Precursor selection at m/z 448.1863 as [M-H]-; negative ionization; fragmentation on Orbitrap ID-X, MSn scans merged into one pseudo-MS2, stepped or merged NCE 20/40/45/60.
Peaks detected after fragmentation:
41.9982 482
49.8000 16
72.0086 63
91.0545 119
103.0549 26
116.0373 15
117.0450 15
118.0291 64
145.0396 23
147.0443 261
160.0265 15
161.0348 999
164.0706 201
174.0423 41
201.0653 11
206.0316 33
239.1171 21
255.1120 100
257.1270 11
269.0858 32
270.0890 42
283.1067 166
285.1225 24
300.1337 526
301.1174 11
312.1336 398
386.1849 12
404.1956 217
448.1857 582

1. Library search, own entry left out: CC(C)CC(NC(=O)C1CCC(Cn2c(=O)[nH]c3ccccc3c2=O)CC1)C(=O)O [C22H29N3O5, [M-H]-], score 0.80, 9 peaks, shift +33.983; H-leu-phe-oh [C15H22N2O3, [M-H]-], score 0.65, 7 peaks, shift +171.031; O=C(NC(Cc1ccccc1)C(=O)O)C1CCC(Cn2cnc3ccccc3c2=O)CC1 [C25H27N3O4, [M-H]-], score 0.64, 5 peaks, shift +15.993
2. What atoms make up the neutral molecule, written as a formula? C25H27N3O5
3. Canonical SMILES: O=C(NC(Cc1ccccc1)C(=O)O)C1CCC(Cn2c(=O)[nH]c3ccccc3c2=O)CC1
